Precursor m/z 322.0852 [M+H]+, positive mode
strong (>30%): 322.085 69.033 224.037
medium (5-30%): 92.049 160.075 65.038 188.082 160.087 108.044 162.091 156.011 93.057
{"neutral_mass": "321.0783", "formula": "C14H15N3O4S", "fragments": "224.037 C10H10NO3S+; 162.091 C10H12NO+; 160.075 C10H10NO+; 92.049 C6H6N+; 69.033 C4H5O+", "groups": "amide; sulfonamide; benzene ring", "smiles": "Cc1cc(NS(=O)(=O)c2ccc(NC(=O)C3CC3)cc2)no1", "instrument": "Orbitrap ID-X, MSn scans merged into one pseudo-MS2", "collision_energy": "NCE 20/30/40/60 merged"}
